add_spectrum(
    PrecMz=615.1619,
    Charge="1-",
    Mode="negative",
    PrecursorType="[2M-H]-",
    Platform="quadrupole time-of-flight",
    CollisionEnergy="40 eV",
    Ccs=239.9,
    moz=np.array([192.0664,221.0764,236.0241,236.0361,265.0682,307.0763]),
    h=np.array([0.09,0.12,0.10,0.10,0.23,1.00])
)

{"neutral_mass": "308.0831", "formula": "C14H16N2O4S", "precursor_ion": "C28H31N4O8S2-", "rdbe": "8", "smiles": "CC(=O)N1CSCC1C(=O)NCc1ccc(C(=O)O)cc1"}
